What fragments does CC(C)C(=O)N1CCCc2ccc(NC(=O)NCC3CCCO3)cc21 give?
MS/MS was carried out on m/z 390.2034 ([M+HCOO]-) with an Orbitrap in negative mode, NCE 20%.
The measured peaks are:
44.9977|48
217.1338|32 C13H17N2O-
344.1972|100 C19H26N3O3-
